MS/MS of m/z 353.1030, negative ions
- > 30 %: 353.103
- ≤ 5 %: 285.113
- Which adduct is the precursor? [M-H]-
- Give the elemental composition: C20H18O6
- NP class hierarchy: Shikimates and Phenylpropanoids; Isoflavonoids; Isoflavones
- Does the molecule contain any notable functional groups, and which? phenol; benzene ring; prenyl
- Give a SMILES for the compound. CC(C)=CCc1c(O)ccc(-c2coc3cc(O)cc(O)c3c2=O)c1O
- Substance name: Licoisoflavone A
- Instrument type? Orbitrap ID-X
- Which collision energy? NCE 20%
